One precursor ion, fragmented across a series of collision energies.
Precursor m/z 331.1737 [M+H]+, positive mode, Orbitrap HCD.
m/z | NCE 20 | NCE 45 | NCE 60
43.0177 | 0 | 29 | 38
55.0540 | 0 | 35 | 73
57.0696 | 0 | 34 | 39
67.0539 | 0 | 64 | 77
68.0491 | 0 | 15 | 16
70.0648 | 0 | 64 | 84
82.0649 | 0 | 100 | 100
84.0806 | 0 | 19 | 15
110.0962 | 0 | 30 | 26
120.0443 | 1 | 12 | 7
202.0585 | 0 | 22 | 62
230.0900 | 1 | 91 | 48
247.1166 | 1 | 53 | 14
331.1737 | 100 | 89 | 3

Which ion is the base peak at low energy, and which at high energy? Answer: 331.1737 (C15H22F3N4O+) and 82.0649 (C5H8N+), respectively.
Fragments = 247.1166 C10H14F3N4+; 230.0900 C10H11F3N3+; 202.0585 C8H7F3N3+; 110.0962 C7H12N+; 84.0806 C5H10N+; 82.0649 C5H8N+; 70.0648 C4H8N+; 68.0491 C4H6N+
Formula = C15H21F3N4O
Smiles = Cc1nc(NC2CCN(C3CCOCC3)C2)cc(C(F)(F)F)n1
Name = 2-methyl-N-[1-(oxan-4-yl)pyrrolidin-3-yl]-6-(trifluoromethyl)pyrimidin-4-amine
